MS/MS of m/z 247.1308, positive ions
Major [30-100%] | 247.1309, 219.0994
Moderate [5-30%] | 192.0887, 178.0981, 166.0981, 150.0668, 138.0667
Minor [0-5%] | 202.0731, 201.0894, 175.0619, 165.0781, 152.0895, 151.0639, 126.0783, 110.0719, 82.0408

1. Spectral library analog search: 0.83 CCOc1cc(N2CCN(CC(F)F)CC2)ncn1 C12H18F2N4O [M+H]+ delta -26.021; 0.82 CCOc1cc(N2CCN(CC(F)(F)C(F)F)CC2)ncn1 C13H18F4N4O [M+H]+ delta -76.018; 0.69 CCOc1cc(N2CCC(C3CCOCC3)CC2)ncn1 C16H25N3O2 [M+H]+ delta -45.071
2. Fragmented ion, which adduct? [M+H]+
3. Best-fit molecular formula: C11H14N6O
4. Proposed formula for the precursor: C11H15N6O+
5. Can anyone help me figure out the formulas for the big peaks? 219.0994 C9H11N6O+, 202.0731 C9H8N5O+, 178.0981 C9H12N3O+, 166.0981 C8H12N3O+, 150.0668 C7H8N3O+, 138.0667 C6H8N3O+
6. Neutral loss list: C2H4 (ethylene) to 219.0994
7. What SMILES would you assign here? CCOc1cc(N2CCn3cnnc3C2)ncn1
8. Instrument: Bruker timsTOF Pro 2
9. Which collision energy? 20 eV
10. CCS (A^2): 161.0
